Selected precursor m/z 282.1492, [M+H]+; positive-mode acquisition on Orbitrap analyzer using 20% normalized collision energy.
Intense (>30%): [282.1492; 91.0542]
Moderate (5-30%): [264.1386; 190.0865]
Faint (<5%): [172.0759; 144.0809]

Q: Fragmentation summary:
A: 264.1386 C18H18NO+, 190.0865 C11H12NO2+, 91.0542 C7H7+
Q: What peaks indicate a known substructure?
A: 91.0542 = benzyl/tropylium
Q: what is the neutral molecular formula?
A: C18H19NO2
Q: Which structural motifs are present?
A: carboxylic acid; tertiary amine; benzene ring; pyrrolidine
Q: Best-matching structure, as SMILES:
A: O=C(O)C1CN(Cc2ccccc2)CC1c1ccccc1
